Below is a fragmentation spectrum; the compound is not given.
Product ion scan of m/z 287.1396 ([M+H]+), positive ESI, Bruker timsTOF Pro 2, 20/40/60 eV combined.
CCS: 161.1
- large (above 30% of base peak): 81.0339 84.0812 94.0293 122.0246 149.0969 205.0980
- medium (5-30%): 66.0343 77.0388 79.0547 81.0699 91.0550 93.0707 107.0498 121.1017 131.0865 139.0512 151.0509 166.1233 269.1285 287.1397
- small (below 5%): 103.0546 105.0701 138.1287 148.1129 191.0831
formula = C16H18N2O3
groups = amide; phenol; pyridine; furan
smiles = O=C(c1ncccc1O)N1CCCCCC1c1ccco1
name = 2-[2-(furan-2-yl)azepane-1-carbonyl]pyridin-3-ol
